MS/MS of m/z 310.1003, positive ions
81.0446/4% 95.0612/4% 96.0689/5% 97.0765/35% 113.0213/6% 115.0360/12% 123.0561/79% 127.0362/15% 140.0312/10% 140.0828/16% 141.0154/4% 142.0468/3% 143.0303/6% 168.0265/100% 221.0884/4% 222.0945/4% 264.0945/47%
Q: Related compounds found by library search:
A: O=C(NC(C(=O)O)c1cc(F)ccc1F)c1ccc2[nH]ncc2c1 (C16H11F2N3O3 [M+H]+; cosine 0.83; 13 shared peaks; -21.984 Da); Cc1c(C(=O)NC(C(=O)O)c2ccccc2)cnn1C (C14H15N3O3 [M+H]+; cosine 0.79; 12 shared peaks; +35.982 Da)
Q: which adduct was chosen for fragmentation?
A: [M+H]+
Q: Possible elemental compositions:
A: C14H13F2N3O3 (+1.7 ppm), C19H16ClNO (+3.2 ppm), C8H18ClF2N3O5 (+8.8 ppm), C11H17F2N3O3S (-9.2 ppm), C13H15N3O6 (-9.9 ppm); 49 CHNOPSFCl formulas within 10 ppm
Q: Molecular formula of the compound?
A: C14H13F2N3O3
Q: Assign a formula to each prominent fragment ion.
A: 264.0945 C13H12F2N3O+, 168.0265 C8H4F2NO+, 127.0362 C7H5F2+, 115.0360 C6H5F2+, 97.0765 C5H9N2+
Q: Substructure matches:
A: carboxylic acid; amide; benzene ring; pyrazole; aryl fluoride
Q: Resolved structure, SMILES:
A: C(=O)(O)C(NC(=O)c1cc(C)nn1C)c1ccc(F)c(F)c1
Q: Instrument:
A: Bruker timsTOF Pro 2
Q: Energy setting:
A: 40 eV
Q: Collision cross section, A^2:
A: 175.1
